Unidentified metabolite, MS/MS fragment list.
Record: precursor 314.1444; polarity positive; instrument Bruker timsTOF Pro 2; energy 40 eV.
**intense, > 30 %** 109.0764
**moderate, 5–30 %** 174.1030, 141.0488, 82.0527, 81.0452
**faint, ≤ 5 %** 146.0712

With [M+H]+ as the ion type, we get M = 314.1444 - 1.0073 = 313.1371.
31 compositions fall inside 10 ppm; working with C16H19N5S (+3.2 ppm; RDBE 10).
Subformula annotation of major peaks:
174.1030 C10H12N3+, loss of C6H8N2S
141.0488 C6H9N2S+, loss of C10H11N3
109.0764 C6H9N2+, loss of C10H11N3S
82.0527 C4H6N2+, loss of C12H14N3S
81.0452 C4H5N2+, loss of C12H15N3S
Verdict: CCc1ccc(-c2nnc(SCc3nccn3CC)[nH]2)cc1 (formula C16H19N5S).
